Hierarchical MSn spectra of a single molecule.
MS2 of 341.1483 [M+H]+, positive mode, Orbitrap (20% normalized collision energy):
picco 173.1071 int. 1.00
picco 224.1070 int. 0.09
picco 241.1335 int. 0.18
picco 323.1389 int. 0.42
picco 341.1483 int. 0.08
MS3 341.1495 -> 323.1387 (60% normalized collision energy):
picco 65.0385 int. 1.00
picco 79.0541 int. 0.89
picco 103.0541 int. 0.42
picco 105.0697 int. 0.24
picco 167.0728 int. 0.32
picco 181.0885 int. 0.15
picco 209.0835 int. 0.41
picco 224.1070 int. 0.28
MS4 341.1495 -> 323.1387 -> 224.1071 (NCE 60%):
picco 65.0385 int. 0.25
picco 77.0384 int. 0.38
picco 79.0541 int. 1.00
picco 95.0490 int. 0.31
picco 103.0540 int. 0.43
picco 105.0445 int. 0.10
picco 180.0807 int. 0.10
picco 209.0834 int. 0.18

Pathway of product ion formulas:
C19H21N2O4+ -(H2O)-> C19H19N2O3+ -(C4H5NO2)-> C15H14NO+
{"formula": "C19H20N2O4", "smiles": "CCc1ccc(C2CC(c3ccco3)=NN2C(=O)CCC(=O)O)cc1"}
